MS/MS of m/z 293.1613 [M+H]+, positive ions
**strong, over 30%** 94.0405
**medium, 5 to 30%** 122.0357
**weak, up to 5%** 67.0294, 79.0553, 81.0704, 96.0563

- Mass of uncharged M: 292.1535
- Formulas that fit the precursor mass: C14H20N4O3 (+1.7 ppm), C8H21N8O2P (+5.2 ppm), C12H17FN8 (-6.8 ppm); 14 CHNOPSFCl formulas within 10 ppm
- MolecularFormula: C14H20N4O3
- MS2 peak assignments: 122.0357 C5H4N3O+; 94.0405 C4H4N3+; 81.0704 C6H9+; 79.0553 C6H7+
- Which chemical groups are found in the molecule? carboxylic acid; amide
- What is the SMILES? Nc1nccnc1C(=O)NCC(C(=O)O)C1CCCCC1
- Which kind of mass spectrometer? Bruker timsTOF Pro 2
- Which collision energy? 60 eV
- Collision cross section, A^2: 177.3
